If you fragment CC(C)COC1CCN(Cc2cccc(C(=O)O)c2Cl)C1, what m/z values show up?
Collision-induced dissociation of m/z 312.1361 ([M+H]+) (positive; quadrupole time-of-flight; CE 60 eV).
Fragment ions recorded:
m/z: 105.034 Int.: 100 = C7H5O+; m/z: 133.029 Int.: 92 = C8H5O2+; m/z: 77.040 Int.: 43 = C6H5+; m/z: 169.006 Int.: 35 = C8H6ClO2+
m/z: 141.011 Int.: 4 = C7H6ClO+; m/z: 123.001 Int.: 3 = C7H4Cl+; m/z: 125.016 Int.: 3 = C7H6Cl+
